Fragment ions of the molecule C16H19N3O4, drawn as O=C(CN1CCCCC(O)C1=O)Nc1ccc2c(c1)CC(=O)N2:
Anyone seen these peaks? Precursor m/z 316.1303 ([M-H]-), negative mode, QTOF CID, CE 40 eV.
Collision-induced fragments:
strong (>30%): 147.056 [C8H7N2O-]
medium (5-30%): 119.061 [C7H7N2-] 146.049 [C8H6N2O-] 173.036 [C9H5N2O2-] 204.078 [C10H10N3O2-] 270.126 [C15H16N3O2-] 288.136 [C15H18N3O3-]
weak (<5%): 286.120 [C15H16N3O3-]
Collision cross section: 180.5
